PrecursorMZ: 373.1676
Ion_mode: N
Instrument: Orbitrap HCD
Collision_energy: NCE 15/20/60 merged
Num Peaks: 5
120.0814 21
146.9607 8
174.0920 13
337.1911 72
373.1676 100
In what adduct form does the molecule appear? [M+Cl]-. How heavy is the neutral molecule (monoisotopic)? 338.1994. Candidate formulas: C16H26F4N2O (+0.2 ppm), C19H25F3N2 (+3.6 ppm), C21H26N2O2 (-3.6 ppm), C13H27FN4O5 (+4.9 ppm); 16 CHNOPSFCl formulas within 5 ppm. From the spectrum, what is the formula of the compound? C21H26N2O2. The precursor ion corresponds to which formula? C21H26ClN2O2-. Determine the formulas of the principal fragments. 337.1911 C21H25N2O2-, 174.0920 C11H12NO-, 120.0814 C8H10N-. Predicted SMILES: c1cc(NC(=O)CCCC(=O)Nc2ccc(C)c(C)c2)cc(C)c1C.
